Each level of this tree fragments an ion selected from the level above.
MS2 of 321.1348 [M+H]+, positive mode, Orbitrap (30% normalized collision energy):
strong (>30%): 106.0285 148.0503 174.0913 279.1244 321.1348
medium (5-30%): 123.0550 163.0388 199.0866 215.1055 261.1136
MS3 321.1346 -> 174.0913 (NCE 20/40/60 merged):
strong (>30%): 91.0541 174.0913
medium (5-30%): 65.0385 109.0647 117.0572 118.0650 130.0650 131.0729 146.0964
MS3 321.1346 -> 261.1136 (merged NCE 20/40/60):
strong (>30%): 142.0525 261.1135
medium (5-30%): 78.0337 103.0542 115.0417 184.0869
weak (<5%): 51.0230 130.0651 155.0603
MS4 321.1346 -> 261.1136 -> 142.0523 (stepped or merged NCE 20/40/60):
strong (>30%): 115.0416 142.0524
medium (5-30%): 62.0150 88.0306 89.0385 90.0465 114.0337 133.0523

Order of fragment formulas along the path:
C18H17N4O2+ -(C7H5N3O)-> C11H12NO+
C18H17N4O2+ -(C2H4O2)-> C16H13N4+
Formula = C18H16N4O2
Smiles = Cc1cccc(N2CC(c3noc(-c4ccncc4)n3)CC2=O)c1
